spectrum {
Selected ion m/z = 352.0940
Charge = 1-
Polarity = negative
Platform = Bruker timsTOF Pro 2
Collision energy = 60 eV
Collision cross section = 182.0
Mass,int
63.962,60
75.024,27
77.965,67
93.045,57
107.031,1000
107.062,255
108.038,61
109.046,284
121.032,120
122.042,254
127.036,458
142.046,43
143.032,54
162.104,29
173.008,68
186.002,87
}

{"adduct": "[M-H]-", "neutral_mass": "353.1010", "precursor_ion": "C16H16F2N3O2S-", "fragments": "127.036 C7H5F2-, 109.046 C7H6F-, 107.031 C7H4F-", "formula": "C16H17F2N3O2S", "rdbe": "9", "groups": "aniline nitrogen; sulfonamide; benzene ring; pyridine; pyrrolidine; aryl fluoride", "smiles": "C1CC(NS(=O)(=O)c2cc(C)c(F)cc2F)CN1c1ccccn1"}
